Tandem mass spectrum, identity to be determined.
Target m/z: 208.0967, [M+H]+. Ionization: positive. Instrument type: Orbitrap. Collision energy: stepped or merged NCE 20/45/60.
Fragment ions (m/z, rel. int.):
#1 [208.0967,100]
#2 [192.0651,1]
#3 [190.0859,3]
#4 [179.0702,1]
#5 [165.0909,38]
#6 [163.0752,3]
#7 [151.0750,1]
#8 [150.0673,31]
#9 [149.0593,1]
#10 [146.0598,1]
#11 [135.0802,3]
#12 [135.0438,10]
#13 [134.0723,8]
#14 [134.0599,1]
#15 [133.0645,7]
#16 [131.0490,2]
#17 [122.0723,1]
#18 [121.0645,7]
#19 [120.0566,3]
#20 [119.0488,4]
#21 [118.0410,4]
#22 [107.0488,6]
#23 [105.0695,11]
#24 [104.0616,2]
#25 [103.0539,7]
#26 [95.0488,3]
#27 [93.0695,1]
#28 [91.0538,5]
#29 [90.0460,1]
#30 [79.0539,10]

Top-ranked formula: C11H13NO3
Compound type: Organoheterocyclic compounds > Isoquinolines and derivatives
Suggested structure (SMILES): COc1cc2c(cc1OC)C(=O)NCC2
So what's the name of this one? Corydaldine
